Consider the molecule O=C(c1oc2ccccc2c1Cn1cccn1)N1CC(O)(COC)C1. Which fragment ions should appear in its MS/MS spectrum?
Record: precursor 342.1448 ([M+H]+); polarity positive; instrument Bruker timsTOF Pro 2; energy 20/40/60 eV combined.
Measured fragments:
large (above 30% of base peak): 274.108 [C15H16NO4+],159.045 [C10H7O2+],225.067 [C13H9N2O2+],186.056 [C11H8NO2+]
medium (5-30%): 342.145 [C18H20N3O4+],131.050 [C9H7O+],103.055 [C8H7+],197.071 [C12H9N2O+]
CCS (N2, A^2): 181.8
